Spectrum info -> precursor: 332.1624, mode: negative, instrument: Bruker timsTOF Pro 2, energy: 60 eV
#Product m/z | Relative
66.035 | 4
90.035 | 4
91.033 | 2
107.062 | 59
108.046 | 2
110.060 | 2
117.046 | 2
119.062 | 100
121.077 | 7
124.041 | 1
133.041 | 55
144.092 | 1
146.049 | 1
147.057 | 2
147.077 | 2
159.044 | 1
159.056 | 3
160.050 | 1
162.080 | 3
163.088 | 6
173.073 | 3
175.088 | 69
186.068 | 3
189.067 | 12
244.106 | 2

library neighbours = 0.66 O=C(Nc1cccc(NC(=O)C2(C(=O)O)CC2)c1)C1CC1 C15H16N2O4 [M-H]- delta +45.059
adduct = [M-H]-
formula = C17H23N3O4
precursor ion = C17H22N3O4-
smiles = CCC(=O)Nc1cccc(NC(=O)C2CCCN(C(=O)OC)C2)c1
